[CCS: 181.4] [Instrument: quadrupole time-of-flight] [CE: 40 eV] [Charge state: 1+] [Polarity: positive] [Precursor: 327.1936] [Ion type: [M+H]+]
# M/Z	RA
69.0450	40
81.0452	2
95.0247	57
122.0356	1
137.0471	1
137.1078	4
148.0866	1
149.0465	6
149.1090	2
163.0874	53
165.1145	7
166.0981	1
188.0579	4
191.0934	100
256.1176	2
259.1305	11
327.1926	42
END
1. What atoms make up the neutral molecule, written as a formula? C17H22N6O
2. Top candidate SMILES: O=C(Nc1cncnc1N1CCCC1)c1ccn(C2CCCC2)n1
